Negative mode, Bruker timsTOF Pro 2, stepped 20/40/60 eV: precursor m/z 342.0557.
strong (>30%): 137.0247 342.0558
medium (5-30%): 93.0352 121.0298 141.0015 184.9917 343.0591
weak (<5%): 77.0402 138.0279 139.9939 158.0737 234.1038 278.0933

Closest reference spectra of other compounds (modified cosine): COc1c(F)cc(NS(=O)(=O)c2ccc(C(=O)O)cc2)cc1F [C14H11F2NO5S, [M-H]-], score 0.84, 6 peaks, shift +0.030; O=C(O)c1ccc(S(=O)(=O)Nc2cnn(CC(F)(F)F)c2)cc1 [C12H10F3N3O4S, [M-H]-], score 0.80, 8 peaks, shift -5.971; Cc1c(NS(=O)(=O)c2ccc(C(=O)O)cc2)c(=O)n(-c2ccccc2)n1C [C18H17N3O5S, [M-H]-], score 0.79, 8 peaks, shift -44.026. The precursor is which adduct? [M-H]-. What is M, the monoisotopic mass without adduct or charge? 343.0627. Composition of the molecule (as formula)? C16H13N3O4S. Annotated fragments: 184.9917 C7H5O4S-, 158.0737 C9H8N3-, 141.0015 C6H5O2S-, 121.0298 C7H5O2-, 93.0352 C6H5O-. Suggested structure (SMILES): O=C(O)c1ccc(S(=O)(=O)Nc2cc(-c3ccccc3)n[nH]2)cc1. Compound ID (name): 4-[(3-phenyl-1H-pyrazol-5-yl)sulfamoyl]benzoic acid.
